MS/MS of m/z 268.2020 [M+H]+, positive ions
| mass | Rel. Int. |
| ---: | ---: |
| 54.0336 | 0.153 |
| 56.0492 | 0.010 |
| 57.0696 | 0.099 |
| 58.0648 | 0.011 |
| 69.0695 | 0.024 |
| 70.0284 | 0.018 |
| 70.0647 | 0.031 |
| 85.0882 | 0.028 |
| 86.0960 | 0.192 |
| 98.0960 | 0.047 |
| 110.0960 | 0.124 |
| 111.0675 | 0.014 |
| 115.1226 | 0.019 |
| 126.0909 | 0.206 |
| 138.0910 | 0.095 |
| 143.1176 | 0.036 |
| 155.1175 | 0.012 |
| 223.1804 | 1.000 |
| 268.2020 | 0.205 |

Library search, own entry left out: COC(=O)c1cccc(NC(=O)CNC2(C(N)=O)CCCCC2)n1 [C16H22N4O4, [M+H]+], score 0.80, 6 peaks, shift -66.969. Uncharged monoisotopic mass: 267.1947. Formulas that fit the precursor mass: C14H25N3O2 (+0.2 ppm), C7H25N9S (-2.4 ppm), C9H26ClN7 (+3.4 ppm), C11H26FN3O3 (-4.1 ppm). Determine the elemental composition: C14H25N3O2. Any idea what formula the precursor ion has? C14H26N3O2+. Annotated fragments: 223.1804 C13H23N2O+, 138.0910 C8H12NO+, 126.0909 C7H12NO+, 110.0960 C7H12N+, 98.0960 C6H12N+, 86.0960 C5H12N+, 57.0696 C4H9+, 54.0336 C3H4N+. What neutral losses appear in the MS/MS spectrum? CH3NO (formamide (or NH3 + CO)) to 223.1804. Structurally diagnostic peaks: 57.0696 = butyl cation. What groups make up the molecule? amide, secondary amine. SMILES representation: CC(C)(C)c1coc(CNC(C)(C(N)=O)C(C)C)n1. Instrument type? Orbitrap ID-X. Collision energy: stepped or merged NCE 20/30/60.
